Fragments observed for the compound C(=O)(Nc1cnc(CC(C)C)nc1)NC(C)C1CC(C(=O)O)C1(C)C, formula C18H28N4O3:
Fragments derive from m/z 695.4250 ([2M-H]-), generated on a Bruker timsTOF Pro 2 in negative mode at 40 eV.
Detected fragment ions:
{"Mz": [150.1038, 170.1191, 196.0982, 347.2093],
 "y": [40, 672, 128, 1000]}
